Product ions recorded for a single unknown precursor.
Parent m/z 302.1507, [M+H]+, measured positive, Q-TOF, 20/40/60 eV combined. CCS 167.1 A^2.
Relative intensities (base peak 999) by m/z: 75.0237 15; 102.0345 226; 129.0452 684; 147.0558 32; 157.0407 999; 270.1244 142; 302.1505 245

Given [M+H]+, one obtains M = 302.1507 - 1.0073 = 301.1434 Da.
Against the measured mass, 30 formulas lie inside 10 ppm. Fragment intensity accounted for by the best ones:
C9H25ClN5O2P -0.1 ppm, 54%
C16H19N3O3 +2.6 ppm, 100%
C14H24NO4P -2.9 ppm, 55%
C8H23N5O5S +4.8 ppm, 54%
Top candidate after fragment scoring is C16H19N3O3 at +2.6 ppm with RDBE 9.
Major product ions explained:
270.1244 C15H16N3O2+, loss of methanol (CH4O)
157.0407 C9H5N2O+, loss of C7H15NO2
129.0452 C8H5N2+, loss of C8H15NO3
Fragmentation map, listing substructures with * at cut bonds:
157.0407 *C(=O)c1cccc2nccnc12
129.0452 *c1cccc2nccnc12
In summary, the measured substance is COCC1CC(OC)CN1C(=O)c1cccc2nccnc12, of composition C16H19N3O3.
